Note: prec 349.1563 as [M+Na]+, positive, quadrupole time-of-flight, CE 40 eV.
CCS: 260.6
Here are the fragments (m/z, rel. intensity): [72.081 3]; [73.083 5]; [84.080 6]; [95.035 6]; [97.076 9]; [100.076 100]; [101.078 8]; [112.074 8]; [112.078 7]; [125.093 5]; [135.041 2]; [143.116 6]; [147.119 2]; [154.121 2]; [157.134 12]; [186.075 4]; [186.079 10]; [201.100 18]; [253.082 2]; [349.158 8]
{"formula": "C16H26N2O3S", "smiles": "CCNC(=O)CN(CC)CCS(=O)(=O)c1cc(C)ccc1C"}
